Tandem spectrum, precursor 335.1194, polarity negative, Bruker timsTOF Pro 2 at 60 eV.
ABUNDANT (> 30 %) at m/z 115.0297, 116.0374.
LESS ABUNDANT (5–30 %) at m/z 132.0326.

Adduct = [M-H]-
Candidate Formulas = C15H20N4O3S (+3.2 ppm), C22H21ClO (-4.2 ppm), C10H24ClF2N4O2P (-7.9 ppm); 62 CHNOPSFCl formulas within 10 ppm
Formula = C15H20N4O3S
Smiles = CC(C)CC1C(=O)NCCN1S(=O)(=O)c1c[nH]c2ncccc12
